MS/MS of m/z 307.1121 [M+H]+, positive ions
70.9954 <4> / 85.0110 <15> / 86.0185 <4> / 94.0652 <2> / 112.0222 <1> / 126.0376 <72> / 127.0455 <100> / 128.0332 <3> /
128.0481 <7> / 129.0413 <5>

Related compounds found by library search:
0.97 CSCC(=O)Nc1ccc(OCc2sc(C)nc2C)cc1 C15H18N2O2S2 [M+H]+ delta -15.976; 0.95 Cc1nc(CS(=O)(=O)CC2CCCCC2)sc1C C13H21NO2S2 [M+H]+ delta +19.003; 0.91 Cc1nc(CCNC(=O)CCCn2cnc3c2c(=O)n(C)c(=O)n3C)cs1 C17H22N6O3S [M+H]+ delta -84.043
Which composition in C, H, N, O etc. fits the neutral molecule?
C15H18N2O3S
Canonical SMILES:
COCC(=O)Nc1ccc(OCc2sc(C)nc2C)cc1
What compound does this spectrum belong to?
N-{4-[(2,4-dimethyl-1,3-thiazol-5-yl)methoxy]phenyl}-2-methoxyacetamide
MS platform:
Bruker timsTOF Pro 2
CE:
40 eV
CCS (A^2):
169.8
